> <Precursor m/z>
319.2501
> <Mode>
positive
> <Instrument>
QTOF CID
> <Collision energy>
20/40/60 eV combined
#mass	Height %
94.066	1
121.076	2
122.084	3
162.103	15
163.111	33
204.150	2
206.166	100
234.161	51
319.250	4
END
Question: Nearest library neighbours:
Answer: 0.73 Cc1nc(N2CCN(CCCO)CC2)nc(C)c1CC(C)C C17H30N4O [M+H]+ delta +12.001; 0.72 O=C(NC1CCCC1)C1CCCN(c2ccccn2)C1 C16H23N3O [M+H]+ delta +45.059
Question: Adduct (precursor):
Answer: [M+H]+
Question: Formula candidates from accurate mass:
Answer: C18H30N4O (+2.7 ppm), C18H38S2 (+4.2 ppm), C11H27FN10 (+7.6 ppm); 8 CHNOPSFCl formulas within 10 ppm
Question: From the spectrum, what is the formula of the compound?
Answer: C18H30N4O
Question: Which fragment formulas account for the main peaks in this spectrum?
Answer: 234.161 C13H20N3O+, 206.166 C12H20N3+, 162.103 C9H12N3+
Question: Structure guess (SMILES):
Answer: n1c(NC(C)C(=O)N2CCCCC2)nc(C)c(CC(C)C)c1C
